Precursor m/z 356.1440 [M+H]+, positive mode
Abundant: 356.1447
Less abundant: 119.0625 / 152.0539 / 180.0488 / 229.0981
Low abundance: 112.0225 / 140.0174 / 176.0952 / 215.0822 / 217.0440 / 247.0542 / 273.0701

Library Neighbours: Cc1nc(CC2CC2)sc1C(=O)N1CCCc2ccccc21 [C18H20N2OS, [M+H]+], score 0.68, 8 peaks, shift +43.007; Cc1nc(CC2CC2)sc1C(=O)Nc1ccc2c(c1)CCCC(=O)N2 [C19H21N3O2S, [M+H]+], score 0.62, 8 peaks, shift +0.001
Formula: C19H21N3O2S
Fragments: 180.0488 C9H10NOS+, 152.0539 C8H10NS+, 140.0174 C6H6NOS+, 112.0225 C5H6NS+
Groups: amide, lactam, benzene ring, thiazole
Smiles: Cc1nc(CC2CC2)sc1C(=O)N1CC(C)C(=O)Nc2ccccc21
Instrument: Bruker timsTOF Pro 2
Collision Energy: 20/40/60 eV combined
